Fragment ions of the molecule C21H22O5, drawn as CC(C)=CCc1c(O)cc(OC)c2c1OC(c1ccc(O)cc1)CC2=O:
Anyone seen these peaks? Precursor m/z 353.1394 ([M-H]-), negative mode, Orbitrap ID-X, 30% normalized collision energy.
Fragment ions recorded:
**+++ [above 30% of base peak]** 119.0503 [C8H7O-] 233.0822 [C13H13O4-]
**++ [5-30%]** 189.0923 [C12H13O2-] 251.0928 353.1404 [C21H21O5-]
**+ [below 5%]** 133.0659 [C9H9O-] 145.0295 [C9H5O2-] 165.0922 [C10H13O2-] 218.0589 [C12H10O4-]
